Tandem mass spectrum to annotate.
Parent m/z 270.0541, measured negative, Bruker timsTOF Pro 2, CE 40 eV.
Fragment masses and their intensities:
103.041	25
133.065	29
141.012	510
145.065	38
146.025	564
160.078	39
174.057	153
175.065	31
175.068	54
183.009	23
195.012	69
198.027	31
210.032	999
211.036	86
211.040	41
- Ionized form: [M-H]-
- Molecular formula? C12H14ClNO4
- Connectivity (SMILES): CCN(CC(=O)O)C(=O)c1ccc(Cl)c(OC)c1
